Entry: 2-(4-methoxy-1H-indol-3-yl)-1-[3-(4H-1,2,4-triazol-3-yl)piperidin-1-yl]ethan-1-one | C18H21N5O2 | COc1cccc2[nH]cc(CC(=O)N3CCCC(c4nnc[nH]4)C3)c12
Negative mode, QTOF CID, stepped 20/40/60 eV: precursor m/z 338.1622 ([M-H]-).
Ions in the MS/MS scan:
82.041	71 "C3H4N3-"
149.083	28 "C7H9N4-"
151.099	999 "C7H11N4-"
158.061	32 "C10H8NO-"
171.033	21
186.056	97 "C11H8NO2-"
338.162	302 "C18H20N5O2-"
Collision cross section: 172.6
